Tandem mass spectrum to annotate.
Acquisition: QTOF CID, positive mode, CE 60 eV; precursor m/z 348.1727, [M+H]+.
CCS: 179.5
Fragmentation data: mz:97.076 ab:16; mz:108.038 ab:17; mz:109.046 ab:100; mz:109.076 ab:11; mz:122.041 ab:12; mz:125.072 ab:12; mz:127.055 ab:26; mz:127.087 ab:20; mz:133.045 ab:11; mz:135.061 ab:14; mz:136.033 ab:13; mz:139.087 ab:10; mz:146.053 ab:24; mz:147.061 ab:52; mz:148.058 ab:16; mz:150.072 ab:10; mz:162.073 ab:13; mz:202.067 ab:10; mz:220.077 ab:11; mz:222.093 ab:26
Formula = C18H22FN3O3
Smiles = Cc1nn(C)c(C)c1OCC(=O)N1CC(O)CC1c1cccc(F)c1
